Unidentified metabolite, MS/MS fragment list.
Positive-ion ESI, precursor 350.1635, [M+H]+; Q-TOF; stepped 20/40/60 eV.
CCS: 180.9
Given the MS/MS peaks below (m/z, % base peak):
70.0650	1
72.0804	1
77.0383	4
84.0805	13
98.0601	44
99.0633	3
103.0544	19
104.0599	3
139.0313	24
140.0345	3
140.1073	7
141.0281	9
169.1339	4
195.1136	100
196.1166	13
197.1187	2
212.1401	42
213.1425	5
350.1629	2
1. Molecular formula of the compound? C18H24ClN3O2
2. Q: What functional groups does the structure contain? amide, urea, benzene ring, pyrrolidine, aryl chloride
3. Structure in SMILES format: c1cc(Cl)ccc1C(C)NC(=O)N1CCC(C(=O)N2CCCC2)C1
